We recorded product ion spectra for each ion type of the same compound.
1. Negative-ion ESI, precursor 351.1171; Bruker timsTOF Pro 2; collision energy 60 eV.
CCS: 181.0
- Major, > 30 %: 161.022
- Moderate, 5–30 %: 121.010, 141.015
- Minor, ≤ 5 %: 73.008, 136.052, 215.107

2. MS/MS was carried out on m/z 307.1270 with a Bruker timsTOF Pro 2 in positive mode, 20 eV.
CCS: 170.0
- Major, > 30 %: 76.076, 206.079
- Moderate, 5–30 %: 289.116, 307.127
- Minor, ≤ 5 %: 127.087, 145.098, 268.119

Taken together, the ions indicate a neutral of 306.1189 from 351.1171 as [M+HCOO]-, 306.1197 from 307.1270 as [M+H]+.
Question: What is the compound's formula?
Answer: C13H17F3N2O3
Question: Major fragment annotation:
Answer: from the [M+H]+ precursor, 289.116 C13H16F3N2O2+, 206.079 C9H11F3NO+, 145.098 C6H13N2O2+, 76.076 C3H10NO+
Question: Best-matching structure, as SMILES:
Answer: CC(O)CNC(=O)NCCOc1ccc(C(F)(F)F)cc1
Question: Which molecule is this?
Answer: 3-[(2R)-2-hydroxypropyl]-1-{2-[4-(trifluoromethyl)phenoxy]ethyl}urea
